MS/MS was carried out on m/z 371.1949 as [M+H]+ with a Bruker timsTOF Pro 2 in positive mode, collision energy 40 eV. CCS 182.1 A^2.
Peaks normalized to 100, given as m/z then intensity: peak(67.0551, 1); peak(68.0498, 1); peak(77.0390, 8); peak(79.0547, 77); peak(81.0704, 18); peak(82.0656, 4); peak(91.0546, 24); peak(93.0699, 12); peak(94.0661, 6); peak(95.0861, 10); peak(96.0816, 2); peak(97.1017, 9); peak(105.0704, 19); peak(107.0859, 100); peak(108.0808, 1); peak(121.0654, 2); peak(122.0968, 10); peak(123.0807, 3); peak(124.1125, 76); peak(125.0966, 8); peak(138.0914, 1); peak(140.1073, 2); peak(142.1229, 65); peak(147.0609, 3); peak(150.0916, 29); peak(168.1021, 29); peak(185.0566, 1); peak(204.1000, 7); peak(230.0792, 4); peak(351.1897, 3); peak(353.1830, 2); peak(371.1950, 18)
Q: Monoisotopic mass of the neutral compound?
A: 370.1868
Q: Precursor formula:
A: C19H26F3N2O2+
Q: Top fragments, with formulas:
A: 124.1125 C8H14N+; 107.0859 C8H11+; 79.0547 C6H7+
Q: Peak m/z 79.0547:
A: C6H7+
Q: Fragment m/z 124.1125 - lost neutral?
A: C11H12F3NO2
Q: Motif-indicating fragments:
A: 91.0546 = benzyl/tropylium
Q: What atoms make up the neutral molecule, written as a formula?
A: C19H25F3N2O2
Q: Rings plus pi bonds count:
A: 7
Q: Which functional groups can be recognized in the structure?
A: alcohol; urea; benzene ring; piperidine; trifluoromethyl
Q: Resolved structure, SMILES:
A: O=C(NCC(Cc1ccccc1)C(F)(F)F)N1CC2CCC1C(CO)C2
